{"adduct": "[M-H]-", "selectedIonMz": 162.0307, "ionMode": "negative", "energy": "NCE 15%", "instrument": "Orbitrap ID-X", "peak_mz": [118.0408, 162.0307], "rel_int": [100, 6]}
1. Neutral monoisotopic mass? 163.0382
2. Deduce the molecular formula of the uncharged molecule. C7H5N3O2
3. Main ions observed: 118.0408 C6H4N3-
4. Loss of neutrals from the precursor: CO2 (carbon dioxide) to 118.0408
5. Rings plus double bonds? 7
6. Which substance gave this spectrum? [1,2,4]TRIAZOLO[4,3-A]PYRIDINE-5-CARBOXYLIC ACID
7. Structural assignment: OC(=O)c1cccc2nncn12
